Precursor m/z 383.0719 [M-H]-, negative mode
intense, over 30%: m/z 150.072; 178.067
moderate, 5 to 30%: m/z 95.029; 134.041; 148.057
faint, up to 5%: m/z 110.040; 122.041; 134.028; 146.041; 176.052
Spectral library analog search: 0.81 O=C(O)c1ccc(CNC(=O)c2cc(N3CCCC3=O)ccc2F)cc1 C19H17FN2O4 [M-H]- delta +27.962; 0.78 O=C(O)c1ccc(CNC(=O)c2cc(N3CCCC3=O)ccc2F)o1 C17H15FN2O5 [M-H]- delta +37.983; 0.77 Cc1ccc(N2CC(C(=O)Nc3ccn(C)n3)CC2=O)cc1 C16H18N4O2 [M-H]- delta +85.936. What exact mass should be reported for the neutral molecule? 384.0791. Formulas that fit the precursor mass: C16H17FN2O6S (+0.1 ppm), C11H24Cl2F2N4S2 (+1.1 ppm), C8H17F4N6O3PS (+9.2 ppm), C11H14F6N2O6 (+9.3 ppm); 194 CHNOPSFCl formulas within 10 ppm. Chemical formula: C16H17FN2O6S. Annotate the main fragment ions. 178.067 C10H9FNO-; 150.072 C9H9FN-; 95.029 C6H4F-. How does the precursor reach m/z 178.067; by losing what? C6H7NO5S. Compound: 4-[1-(4-fluorophenyl)-2-oxopyrrolidine-3-carbonyl]-1,1-dioxo-1lambda6-thiomorpholine-3-carboxylic acid. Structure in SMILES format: O=C(O)C1CS(=O)(=O)CCN1C(=O)C1CCN(c2ccc(F)cc2)C1=O. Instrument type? Bruker timsTOF Pro 2. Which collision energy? 60 eV. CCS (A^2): 187.3.
